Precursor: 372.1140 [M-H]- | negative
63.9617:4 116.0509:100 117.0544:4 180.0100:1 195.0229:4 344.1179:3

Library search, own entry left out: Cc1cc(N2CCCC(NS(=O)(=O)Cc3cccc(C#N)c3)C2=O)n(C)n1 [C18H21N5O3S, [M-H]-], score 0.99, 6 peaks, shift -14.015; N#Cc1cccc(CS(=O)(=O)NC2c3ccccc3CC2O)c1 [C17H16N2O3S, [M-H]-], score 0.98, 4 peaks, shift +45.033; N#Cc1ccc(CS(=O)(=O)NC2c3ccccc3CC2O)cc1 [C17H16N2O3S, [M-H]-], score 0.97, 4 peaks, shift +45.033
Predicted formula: C17H19N5O3S
What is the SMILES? Cn1nccc1N1CCCC(NS(=O)(=O)Cc2cccc(C#N)c2)C1=O
Library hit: 1-(3-cyanophenyl)-N-[1-(1-methyl-1H-pyrazol-5-yl)-2-oxopiperidin-3-yl]methanesulfonamide
MS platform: Bruker timsTOF Pro 2
Which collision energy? 40 eV
Collision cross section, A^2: 185.2
